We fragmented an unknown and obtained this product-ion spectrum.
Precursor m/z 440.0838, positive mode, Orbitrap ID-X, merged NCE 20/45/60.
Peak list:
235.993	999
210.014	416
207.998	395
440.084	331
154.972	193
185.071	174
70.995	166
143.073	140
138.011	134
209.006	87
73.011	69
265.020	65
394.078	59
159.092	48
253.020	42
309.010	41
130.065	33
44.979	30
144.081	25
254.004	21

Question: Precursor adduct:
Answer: [M+H]+
Question: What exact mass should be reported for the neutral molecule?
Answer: 439.0757
Question: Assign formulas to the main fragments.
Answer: 394.078 C21H17ClN3OS+; 265.020 C12H10ClN2OS+; 235.993 C11H7ClNOS+; 210.014 C10H9ClNS+; 207.998 C10H7ClNS+; 185.071 C11H9N2O+; 159.092 C10H11N2+; 143.073 C10H9N+
Question: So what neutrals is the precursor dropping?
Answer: CH2O2 (formic acid (or H2O + CO)) to 394.078
Question: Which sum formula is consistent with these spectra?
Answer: C22H18ClN3O3S
Question: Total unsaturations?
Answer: 15
Question: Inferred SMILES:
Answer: OC(=O)C(Cc1c[nH]c2ccccc12)NC(=O)c1sc(-c2ccccc2Cl)nc1C
